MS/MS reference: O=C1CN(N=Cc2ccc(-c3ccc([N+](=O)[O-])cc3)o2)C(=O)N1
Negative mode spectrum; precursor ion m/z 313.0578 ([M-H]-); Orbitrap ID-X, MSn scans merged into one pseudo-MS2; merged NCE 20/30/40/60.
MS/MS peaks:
over 30%: 41.9982 [CNO-]	146.0243	313.0568 [C14H9N4O5-]
5 to 30%: 45.9932 [NO2-]	91.0187 [C6H3O-]	100.0316	116.0264	200.0345 [C11H6NO3-]	214.0501	228.0404 [C11H6N3O3-]	270.0510 [C13H8N3O4-]
up to 5%: 99.0196 [C3H3N2O2-]	122.0244 [C6H4NO2-]	142.0419	155.0497 [C11H7O-]
